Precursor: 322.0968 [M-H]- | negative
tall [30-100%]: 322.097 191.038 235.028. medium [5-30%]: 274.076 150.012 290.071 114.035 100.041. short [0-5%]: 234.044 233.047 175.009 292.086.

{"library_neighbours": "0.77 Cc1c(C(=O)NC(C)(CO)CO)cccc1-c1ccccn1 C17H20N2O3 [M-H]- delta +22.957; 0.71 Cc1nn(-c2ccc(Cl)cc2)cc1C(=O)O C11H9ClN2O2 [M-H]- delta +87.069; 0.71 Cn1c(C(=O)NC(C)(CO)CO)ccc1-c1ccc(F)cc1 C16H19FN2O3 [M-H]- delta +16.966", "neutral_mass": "323.1037", "candidate_formulas": "C15H18ClN3O3 (+1.3 ppm), C9H19ClN7O2P (+4.5 ppm), C12H22ClN3O3S (-9.2 ppm); 55 CHNOPSFCl formulas within 10 ppm", "formula": "C15H18ClN3O3", "groups": "amide; alcohol; benzene ring; pyrazole; aryl chloride", "smiles": "Cc1nn(-c2ccc(Cl)cc2)cc1C(=O)NC(C)(CO)CO", "instrument": "Bruker timsTOF Pro 2", "collision_energy": "stepped 20/40/60 eV", "ccs": "180.8"}
